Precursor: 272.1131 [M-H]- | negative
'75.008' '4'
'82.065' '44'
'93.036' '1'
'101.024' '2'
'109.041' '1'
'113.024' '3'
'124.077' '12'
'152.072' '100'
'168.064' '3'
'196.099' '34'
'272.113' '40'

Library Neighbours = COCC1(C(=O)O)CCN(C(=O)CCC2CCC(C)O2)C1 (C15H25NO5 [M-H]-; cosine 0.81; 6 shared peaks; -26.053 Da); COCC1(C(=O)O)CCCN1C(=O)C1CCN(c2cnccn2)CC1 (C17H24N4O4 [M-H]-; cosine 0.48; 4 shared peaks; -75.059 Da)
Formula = C12H19NO6
Smiles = COCC1(C(=O)O)CCCN1C(=O)C1COCCO1
Instrument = Bruker timsTOF Pro 2
Collision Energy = stepped 20/40/60 eV
Ccs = 160.6
